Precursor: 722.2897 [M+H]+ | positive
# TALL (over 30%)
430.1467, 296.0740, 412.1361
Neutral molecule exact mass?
721.2822
Anyone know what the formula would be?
C41H43N3O7S
Fragment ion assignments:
430.1467 C26H24NO3S+, 412.1361 C26H22NO2S+, 296.0740 C17H14NO2S+
Which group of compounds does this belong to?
Organoheterocyclic compounds > Azoles > Oxazoles
Proper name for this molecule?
Tubacin
Any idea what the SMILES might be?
O=C(CCCCCCC(=O)Nc1ccc(C2OC(CSc3nc(-c4ccccc4)c(-c4ccccc4)o3)CC(c3ccc(CO)cc3)O2)cc1)NO
Instrument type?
Orbitrap ID-X
Which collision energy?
15% (normalized)
